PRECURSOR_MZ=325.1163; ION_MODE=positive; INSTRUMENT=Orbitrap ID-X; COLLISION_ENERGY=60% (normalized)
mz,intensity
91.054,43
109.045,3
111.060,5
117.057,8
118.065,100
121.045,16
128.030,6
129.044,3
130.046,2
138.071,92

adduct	[M+H]+
neutral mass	324.1086
formula	C16H15F3N2O2
diagnostic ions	109.045 = fluorobenzyl, 91.054 = benzyl/tropylium
smiles	Fc1cccc(C(CNC(=O)Nc2c(F)cccc2F)OC)c1
